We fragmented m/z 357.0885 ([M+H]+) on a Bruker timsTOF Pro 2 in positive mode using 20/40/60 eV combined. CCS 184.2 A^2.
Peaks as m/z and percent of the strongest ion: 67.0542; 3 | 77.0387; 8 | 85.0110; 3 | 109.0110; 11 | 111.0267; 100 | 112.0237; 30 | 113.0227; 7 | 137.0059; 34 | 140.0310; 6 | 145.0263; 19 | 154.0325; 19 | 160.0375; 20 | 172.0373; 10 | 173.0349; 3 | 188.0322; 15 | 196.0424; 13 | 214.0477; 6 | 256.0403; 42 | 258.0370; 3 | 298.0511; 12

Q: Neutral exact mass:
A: 356.0806
Q: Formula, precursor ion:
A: C16H16F3N2O2S+
Q: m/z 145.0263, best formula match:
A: C7H4F3+
Q: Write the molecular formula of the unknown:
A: C16H15F3N2O2S
Q: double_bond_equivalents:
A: 9
Q: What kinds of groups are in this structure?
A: amide, benzene ring, thiophene, trifluoromethyl
Q: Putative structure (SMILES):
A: CC(=O)NC(CC(=O)Nc1cccc(C(F)(F)F)c1)c1cccs1
